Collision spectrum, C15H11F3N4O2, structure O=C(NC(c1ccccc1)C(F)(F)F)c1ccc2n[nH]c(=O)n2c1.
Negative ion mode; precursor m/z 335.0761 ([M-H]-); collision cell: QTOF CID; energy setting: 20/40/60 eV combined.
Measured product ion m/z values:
    (134.036; 2) [C6H4N3O-]
    (180.027; 12) [C9H4F2NO-]
    (191.061; 11)
    (211.068; 5)
    (232.052; 2)
    (239.063; 18)
    (247.062; 3) [C14H7N4O-]
    (249.078; 3) [C14H9N4O-]
    (275.057; 17) [C15H7N4O2-]
    (295.064; 100) [C15H8FN4O2-]
    (315.070; 6) [C15H9F2N4O2-]
    (335.076; 39) [C15H10F3N4O2-]
Collision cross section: 173.9
